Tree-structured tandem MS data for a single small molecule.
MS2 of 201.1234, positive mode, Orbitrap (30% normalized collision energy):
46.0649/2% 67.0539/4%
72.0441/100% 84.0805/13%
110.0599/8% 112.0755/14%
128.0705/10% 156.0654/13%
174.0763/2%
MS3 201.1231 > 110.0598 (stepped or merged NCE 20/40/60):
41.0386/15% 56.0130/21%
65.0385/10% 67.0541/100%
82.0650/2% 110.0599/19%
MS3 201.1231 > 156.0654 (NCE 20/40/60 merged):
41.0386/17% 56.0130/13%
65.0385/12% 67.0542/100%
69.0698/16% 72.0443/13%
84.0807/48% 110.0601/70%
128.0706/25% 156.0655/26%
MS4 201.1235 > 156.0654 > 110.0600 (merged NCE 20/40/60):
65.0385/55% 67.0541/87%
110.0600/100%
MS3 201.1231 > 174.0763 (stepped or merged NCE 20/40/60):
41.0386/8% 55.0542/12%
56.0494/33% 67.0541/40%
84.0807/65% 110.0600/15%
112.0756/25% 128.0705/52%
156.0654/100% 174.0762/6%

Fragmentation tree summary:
C9H17N2O3+ -(C3H9NO2)-> C6H8NO+
C9H17N2O3+ -(C2H7N)-> C7H10NO3+ -(CH2O2)-> C6H8NO+
1. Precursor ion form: [M+H]+
2. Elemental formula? C9H16N2O3
3. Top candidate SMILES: CN(C)C(=O)N1CCC(C(=O)O)CC1
